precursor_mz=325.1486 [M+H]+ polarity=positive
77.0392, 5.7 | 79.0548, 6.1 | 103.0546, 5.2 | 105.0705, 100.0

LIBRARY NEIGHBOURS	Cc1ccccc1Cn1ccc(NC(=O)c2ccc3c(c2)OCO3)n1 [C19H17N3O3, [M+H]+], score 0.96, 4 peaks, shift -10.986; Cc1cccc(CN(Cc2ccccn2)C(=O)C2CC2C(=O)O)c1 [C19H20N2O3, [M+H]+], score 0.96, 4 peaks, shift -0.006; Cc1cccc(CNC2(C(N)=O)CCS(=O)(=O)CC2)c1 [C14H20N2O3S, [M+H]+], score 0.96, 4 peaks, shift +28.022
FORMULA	C18H20N4S
DIAGNOSTIC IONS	77.0392 = phenyl
SMILES	c12cccnc1sc(N1CCN(Cc3ccccc3C)CC1)n2
INSTRUMENT	Bruker timsTOF Pro 2
COLLISION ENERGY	40 eV
CCS	181.8
